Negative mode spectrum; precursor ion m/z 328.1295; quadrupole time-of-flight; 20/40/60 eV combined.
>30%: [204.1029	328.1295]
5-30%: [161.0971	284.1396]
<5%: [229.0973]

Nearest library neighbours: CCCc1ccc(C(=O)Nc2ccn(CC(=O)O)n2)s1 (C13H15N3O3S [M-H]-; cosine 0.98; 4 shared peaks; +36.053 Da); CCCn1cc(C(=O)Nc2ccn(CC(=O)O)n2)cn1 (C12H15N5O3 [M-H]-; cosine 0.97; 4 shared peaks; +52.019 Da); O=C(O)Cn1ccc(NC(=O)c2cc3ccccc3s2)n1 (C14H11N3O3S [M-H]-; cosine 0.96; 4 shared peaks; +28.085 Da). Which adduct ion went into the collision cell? [M-H]-. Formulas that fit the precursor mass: C14H23ClF3NO2 (-0.5 ppm), C17H19N3O4 (-2.4 ppm), C13H23N5OS2 (+7.2 ppm), C10H19ClF3N7 (+7.7 ppm); 48 CHNOPSFCl formulas within 10 ppm. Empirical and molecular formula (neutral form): C17H19N3O4. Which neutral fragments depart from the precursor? CO2 (carbon dioxide) to 284.1396. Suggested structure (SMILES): O=C(O)Cn1ccc(NC(=O)C2(c3ccccc3)CCOCC2)n1.
